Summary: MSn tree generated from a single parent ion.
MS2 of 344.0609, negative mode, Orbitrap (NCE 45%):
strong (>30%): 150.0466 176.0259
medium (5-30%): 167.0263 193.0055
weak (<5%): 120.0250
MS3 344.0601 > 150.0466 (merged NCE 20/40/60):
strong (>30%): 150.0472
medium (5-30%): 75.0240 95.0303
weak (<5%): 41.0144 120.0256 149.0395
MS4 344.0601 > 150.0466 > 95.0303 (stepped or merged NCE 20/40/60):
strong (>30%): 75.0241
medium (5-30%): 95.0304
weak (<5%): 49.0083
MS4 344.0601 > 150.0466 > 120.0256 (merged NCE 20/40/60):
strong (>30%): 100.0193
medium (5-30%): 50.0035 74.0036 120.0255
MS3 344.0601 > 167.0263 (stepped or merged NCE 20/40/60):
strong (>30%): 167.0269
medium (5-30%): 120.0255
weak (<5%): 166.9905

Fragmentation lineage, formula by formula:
C17H12ClFN3O2- -(C10H7ClO2)-> C7H5FN3- -(CHN3)-> C6H4F-
C17H12ClFN3O2- -(C10H7ClO2)-> C7H5FN3- -(H2N2)-> C7H3FN-
Adduct	[M-H]-
Formula	C17H13ClFN3O2
Smiles	c1cc(Cl)cc2c1OCCC2C(=O)Nc1n[nH]c2ccc(F)cc12
